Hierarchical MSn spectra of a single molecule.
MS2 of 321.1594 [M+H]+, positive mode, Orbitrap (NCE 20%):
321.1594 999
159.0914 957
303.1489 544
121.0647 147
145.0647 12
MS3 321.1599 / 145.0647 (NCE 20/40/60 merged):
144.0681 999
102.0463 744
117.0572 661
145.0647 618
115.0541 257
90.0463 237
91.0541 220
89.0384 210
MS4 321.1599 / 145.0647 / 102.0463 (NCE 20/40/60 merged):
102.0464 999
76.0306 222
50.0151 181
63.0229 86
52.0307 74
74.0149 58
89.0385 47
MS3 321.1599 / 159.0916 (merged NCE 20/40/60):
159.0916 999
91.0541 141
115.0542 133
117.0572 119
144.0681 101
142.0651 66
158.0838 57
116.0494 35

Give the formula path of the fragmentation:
C20H21N2O2+, minus C10H12N2O gives C10H9O+, minus C2H3O gives C8H6+
C20H21N2O2+, minus C10H10O2 gives C10H11N2+
FORMULA: C20H20N2O2
SMILES: COc1ccc(CCC(=O)Nc2cccc3ccc(C)nc23)cc1
